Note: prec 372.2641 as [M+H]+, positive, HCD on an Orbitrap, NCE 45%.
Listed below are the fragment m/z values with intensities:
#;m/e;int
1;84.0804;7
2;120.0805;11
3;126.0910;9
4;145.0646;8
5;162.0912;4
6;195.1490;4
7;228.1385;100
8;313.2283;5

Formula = C22H33N3O2
Smiles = CC(=O)NC(CC(=O)N1CCCC1CN1CCCCC1)c1ccc(C)cc1
